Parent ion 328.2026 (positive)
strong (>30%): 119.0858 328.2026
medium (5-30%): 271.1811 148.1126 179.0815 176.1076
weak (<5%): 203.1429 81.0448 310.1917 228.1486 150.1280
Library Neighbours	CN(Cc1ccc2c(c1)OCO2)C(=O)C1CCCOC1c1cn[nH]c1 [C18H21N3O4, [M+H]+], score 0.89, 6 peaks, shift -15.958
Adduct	[M+H]+
Neutral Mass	327.1947
Formula	C19H25N3O2
Fragments	179.0815 C9H11N2O2+; 148.1126 C10H14N+; 119.0858 C9H11+
Smiles	Cc1cccc(CN(C)C(=O)C2CCCOC2c2cn[nH]c2)c1C
Instrument	Bruker timsTOF Pro 2
Collision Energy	20 eV
Ccs	177.0
